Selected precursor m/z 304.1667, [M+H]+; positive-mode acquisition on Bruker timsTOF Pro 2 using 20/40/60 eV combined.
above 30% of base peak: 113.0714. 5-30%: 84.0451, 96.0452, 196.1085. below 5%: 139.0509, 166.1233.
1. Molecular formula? C16H21N3O3
2. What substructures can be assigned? urea, benzene ring
3. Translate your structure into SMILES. Cc1cc(CNC(=O)NCC(C)Oc2ccccc2C)no1
